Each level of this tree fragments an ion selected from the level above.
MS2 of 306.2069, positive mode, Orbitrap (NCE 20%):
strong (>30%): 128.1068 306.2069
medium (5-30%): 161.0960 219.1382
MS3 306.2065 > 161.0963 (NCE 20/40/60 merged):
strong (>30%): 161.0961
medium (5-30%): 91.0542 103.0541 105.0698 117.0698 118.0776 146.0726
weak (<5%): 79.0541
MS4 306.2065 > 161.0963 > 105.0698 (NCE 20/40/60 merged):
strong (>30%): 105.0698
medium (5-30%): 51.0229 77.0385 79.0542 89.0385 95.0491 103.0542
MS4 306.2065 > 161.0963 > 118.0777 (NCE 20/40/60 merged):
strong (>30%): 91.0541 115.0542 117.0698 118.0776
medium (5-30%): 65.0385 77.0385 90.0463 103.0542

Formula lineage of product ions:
C18H28NO3+ -(C7H15NO2)-> C11H13O+ -(C3H4O)-> C8H9+
C18H28NO3+ -(C7H15NO2)-> C11H13O+ -(C2H3O)-> C9H10+
Question: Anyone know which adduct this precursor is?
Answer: [M+H]+
Question: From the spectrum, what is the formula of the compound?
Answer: C18H27NO3
Question: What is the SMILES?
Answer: CC(CN1CCOCC1)OC(=O)c1ccc(C(C)(C)C)cc1
